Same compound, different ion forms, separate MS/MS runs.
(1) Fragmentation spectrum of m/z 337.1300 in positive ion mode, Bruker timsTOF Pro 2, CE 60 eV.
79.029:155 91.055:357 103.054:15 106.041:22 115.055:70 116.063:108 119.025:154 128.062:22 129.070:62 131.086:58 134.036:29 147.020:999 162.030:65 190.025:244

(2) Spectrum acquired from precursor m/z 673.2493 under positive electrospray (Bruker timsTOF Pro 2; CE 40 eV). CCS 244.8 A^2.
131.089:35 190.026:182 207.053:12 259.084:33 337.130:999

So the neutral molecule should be 336.1227 from 337.1300 as [M+H]+; 336.1210 from 673.2493 as [2M+H]+.
Question: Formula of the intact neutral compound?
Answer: C18H16N4O3
Question: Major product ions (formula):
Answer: from the [M+H]+ precursor, 190.025 C8H4N3O3+; 147.020 C7H3N2O2+; 116.063 C9H8+; 115.055 C9H7+; 91.055 C7H7+
Question: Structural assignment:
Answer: O=C(c1cnc2[nH]c(=O)[nH]c(=O)c2c1)N1CCCC1c1ccccc1
